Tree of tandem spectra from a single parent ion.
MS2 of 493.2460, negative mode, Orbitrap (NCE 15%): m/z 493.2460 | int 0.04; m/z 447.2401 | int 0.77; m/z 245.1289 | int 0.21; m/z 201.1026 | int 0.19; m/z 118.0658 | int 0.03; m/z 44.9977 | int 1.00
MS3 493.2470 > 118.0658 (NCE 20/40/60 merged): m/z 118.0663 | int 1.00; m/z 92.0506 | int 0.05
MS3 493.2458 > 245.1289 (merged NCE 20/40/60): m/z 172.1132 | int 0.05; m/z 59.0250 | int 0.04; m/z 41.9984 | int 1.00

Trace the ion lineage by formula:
C27H33N4O5- -(C19H25N3O5)-> C8H8N-
C27H33N4O5- -(C13H16N2O3)-> C14H17N2O2-
1. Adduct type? [M+HCOO]-
2. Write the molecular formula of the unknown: C26H32N4O3
3. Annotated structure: CC(NC(=O)N1CC(c2ccccc2)C2COCCC21)c1ccc(NC(=O)NC2CC2)cc1
